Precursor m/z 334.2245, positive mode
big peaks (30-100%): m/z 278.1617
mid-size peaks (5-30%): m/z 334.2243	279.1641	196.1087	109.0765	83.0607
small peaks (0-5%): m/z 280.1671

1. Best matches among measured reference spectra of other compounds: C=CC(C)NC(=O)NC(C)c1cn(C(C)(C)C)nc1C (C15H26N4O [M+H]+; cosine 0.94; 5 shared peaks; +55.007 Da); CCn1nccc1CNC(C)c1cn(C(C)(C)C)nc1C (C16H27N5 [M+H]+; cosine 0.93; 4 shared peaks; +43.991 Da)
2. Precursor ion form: [M+H]+
3. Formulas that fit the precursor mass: C17H27N5O2 (+2.2 ppm), C15H32N3O3P (-2.7 ppm), C17H35NOS2 (+3.7 ppm), C14H28F5N3 (-9.3 ppm); 13 CHNOPSFCl formulas within 10 ppm
4. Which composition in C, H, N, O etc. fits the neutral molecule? C17H27N5O2
5. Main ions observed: 278.1617 C13H20N5O2+; 196.1087 C9H14N3O2+; 109.0765 C6H9N2+; 83.0607 C4H7N2+
6. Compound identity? 1-[1-(1-tert-butyl-3-methyl-1H-pyrazol-4-yl)ethyl]-3-[(3,5-dimethyl-1,2-oxazol-4-yl)methyl]urea
7. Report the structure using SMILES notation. CC(NC(=O)NCc1c(C)noc1C)c1cn(C(C)(C)C)nc1C
8. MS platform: Bruker timsTOF Pro 2
9. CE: 20 eV
10. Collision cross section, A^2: 172.3
